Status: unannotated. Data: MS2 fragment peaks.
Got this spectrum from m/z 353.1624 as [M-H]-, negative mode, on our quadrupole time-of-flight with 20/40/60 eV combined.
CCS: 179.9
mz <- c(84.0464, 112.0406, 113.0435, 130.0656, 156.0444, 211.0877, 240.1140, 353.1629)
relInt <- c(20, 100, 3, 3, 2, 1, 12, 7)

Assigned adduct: [M-H]-. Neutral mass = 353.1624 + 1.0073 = 354.1697 Da.
Candidates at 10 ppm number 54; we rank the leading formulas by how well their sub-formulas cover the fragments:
C12H22N10OS -0.6 ppm, 100%
C19H22N4O3 +1.4 ppm, 98%
C11H26N6O5S +3.2 ppm, 98%
C13H23N8O2P +4.3 ppm, 98%
Parsimony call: C19H22N4O3 (+1.4 ppm, RDBE 11) beats C12H22N10OS, which covers the fragments equally but needs more heteroatom kinds.
Fragment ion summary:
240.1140 C14H14N3O-, loss of C5H7NO2
112.0406 C5H6NO2-, loss of C14H15N3O
84.0464 C4H6NO-, loss of C15H15N3O2
Output: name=1-(1-{2-[2-(cyanomethyl)phenyl]acetyl}azetidin-3-yl)-N-methyl-5-oxopyrrolidine-3-carboxamide; formula=C19H22N4O3; smiles=CNC(=O)C1CC(=O)N(C2CN(C(=O)Cc3ccccc3CC#N)C2)C1
